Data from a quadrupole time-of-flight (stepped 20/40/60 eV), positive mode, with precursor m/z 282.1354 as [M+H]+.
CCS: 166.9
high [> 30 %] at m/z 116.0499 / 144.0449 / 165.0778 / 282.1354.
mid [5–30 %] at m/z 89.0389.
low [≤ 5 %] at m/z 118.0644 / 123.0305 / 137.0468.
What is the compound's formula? C15H15N5O. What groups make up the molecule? amide, pyridine. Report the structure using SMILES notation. O=C(Nc1nnc2n1CCCC2)c1cc2ccccn2c1.
